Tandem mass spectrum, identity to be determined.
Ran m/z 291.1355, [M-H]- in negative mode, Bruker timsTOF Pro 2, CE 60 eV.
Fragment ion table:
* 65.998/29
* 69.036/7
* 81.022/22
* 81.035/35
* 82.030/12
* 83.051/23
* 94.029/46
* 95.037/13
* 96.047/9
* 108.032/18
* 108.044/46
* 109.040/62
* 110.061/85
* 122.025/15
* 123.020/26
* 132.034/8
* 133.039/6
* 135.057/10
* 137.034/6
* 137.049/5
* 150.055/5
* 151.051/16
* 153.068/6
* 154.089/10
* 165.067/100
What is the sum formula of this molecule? C15H20N2O4
Output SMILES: CCc1onc(C)c1C(=O)N1CC2CCCC2(C(=O)O)C1
